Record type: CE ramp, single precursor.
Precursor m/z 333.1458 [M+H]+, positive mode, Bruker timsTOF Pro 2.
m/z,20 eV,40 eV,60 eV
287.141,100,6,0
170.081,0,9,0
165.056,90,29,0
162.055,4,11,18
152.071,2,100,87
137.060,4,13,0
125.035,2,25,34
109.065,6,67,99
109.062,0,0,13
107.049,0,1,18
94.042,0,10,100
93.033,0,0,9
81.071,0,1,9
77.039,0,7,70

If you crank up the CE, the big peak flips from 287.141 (C16H19N2O3+) to 94.042 (C6H6O+).
Major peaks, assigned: 287.141 C16H19N2O3+, 165.056 C9H9O3+, 162.055 C9H8NO2+, 152.071 C8H10NO2+, 137.060 C8H9O2+, 125.035 C5H5N2O2+, 109.065 C7H9O+, 107.049 C7H7O+
Molecular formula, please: C17H20N2O5
Which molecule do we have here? 2-[(5-tert-butyl-1,2-oxazol-3-yl)formamido]-2-(3-methoxyphenyl)acetic acid
Structure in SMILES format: COc1cccc(C(NC(=O)c2cc(C(C)(C)C)on2)C(=O)O)c1
